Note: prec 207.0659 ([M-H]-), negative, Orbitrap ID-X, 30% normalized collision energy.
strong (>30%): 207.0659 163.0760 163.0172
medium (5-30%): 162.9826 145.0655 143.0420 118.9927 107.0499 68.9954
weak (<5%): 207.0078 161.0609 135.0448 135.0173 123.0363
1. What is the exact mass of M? 208.0736
2. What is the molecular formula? C11H12O4
3. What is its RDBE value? 6
